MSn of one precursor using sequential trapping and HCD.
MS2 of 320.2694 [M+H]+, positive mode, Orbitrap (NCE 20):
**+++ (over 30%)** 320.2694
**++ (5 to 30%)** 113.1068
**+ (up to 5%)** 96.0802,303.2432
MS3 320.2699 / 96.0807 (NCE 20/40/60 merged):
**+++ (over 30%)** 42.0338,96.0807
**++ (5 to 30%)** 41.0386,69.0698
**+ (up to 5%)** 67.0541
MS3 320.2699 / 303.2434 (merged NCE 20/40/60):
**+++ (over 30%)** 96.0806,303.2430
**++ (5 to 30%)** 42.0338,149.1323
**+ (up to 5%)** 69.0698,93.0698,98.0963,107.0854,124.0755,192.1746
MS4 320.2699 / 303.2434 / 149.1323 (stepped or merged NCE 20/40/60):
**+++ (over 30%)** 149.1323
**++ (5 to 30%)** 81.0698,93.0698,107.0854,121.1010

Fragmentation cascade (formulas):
C19H34N3O+, minus C13H24N2O gives C6H10N+
C19H34N3O+, minus H3N gives C19H31N2O+, minus C8H14N2O gives C11H17+
Predicted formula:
C19H33N3O
Can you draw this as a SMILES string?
C12(CN(C)C(=O)CN3CCC(N)CC3)CC3CC(CC(C3)C1)C2
